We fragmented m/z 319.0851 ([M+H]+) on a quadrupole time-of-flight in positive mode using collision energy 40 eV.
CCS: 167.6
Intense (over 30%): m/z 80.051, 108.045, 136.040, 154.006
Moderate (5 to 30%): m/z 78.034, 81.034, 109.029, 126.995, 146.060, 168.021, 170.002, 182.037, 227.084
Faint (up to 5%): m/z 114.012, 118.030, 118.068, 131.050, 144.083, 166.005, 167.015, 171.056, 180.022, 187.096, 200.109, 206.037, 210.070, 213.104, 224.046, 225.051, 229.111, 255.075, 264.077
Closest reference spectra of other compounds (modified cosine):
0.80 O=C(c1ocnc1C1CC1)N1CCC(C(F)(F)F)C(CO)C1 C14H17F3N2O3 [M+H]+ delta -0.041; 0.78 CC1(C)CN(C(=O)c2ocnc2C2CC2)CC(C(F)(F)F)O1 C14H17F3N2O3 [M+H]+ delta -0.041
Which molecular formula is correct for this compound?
C16H15ClN2O3
Present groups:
amide; benzene ring; aryl chloride
What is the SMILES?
CC1CN(C(=O)c2ocnc2C2CC2)c2cccc(Cl)c2O1
Any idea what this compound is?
8-chloro-4-(4-cyclopropyl-1,3-oxazole-5-carbonyl)-2-methyl-3,4-dihydro-2H-1,4-benzoxazine
